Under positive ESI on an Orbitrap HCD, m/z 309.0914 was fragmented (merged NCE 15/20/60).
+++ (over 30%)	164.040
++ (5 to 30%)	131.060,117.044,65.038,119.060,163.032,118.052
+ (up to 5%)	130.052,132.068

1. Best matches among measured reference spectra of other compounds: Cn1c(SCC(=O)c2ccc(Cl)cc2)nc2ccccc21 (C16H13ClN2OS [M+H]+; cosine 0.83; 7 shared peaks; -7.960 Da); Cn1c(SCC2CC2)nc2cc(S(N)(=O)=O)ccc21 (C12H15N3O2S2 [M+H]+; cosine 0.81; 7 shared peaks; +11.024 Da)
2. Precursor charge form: [M+H]+
3. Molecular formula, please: C15H12N6S
4. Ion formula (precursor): C15H13N6S+
5. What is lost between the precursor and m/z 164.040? C7H5N4
6. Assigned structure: c1cccc2c1nc(Sc1nnnn1-c1ccccc1)n2C
